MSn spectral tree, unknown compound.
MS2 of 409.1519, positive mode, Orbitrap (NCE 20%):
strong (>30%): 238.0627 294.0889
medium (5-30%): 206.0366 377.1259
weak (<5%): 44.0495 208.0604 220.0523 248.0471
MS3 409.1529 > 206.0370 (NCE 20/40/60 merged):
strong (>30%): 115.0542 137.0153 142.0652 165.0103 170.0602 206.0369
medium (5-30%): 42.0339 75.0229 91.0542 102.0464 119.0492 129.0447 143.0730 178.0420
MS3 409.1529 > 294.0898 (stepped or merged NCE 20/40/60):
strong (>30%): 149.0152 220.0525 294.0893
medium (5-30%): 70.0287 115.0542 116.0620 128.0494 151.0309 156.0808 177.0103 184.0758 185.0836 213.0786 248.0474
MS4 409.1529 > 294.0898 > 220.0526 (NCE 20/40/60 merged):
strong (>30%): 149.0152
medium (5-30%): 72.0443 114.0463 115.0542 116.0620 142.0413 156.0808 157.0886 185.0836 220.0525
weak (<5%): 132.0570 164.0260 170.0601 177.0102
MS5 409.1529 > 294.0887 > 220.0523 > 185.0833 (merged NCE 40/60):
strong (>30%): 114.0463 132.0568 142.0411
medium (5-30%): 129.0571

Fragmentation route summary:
C20H26ClN2O5+ -(C9H17NO4)-> C11H9ClNO+
C20H26ClN2O5+ -(C5H9NO2)-> C15H17ClNO3+ -(C3H6O2)-> C12H11ClNO+ -(Cl)-> C12H11NO+
Q: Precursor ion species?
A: [M+H]+
Q: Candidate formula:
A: C20H25ClN2O5
Q: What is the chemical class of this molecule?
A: Organoheterocyclic compounds > Pyridines and derivatives > Hydropyridines
Q: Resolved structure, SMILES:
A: C1(C(=O)OC)=C(C)NC(COCCN)=C(C(=O)OCC)C1c1ccccc1Cl
Q: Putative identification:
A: Levamlodipine
